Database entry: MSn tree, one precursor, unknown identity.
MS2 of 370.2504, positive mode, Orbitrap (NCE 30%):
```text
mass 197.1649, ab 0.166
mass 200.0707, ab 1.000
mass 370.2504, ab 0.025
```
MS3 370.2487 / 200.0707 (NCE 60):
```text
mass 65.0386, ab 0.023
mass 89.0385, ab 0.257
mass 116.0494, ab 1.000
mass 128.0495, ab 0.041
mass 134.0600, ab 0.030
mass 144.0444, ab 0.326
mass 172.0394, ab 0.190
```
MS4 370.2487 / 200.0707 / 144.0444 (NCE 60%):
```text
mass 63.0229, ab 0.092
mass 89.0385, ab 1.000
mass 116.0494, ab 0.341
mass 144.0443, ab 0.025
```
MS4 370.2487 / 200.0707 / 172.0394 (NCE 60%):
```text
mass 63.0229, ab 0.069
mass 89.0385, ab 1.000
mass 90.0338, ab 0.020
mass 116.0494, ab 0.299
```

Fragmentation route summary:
C22H32N3O2+, minus C10H22N2 gives C12H10NO2+, minus C3H4O gives C9H6NO+
C22H32N3O2+, minus C10H22N2 gives C12H10NO2+, minus C2H4 gives C10H6NO2+
1. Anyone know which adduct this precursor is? [M+H]+
2. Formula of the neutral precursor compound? C22H31N3O2
3. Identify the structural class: Indoles and derivatives / Indolecarboxylic acids and derivatives
4. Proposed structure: CCCCN1CCC(CNC(=O)c2c3n(c4ccccc24)CCCO3)CC1
5. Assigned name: Piboserod
